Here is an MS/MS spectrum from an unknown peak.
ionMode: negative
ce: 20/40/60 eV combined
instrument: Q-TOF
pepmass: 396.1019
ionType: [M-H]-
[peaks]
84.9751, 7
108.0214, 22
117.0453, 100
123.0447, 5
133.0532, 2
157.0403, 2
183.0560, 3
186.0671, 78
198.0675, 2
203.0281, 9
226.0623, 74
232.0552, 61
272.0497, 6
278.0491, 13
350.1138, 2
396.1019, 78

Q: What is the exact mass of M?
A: 397.1096
Q: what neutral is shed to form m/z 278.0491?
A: C7H6N2
Q: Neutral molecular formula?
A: C20H19N3O4S
Q: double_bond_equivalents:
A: 13
Q: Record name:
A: N-(4-cyanophenyl)-3-[2-(4-methoxyphenoxy)acetyl]-1,3-thiazolidine-4-carboxamide
Q: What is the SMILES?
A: COc1ccc(OCC(=O)N2CSCC2C(=O)Nc2ccc(C#N)cc2)cc1
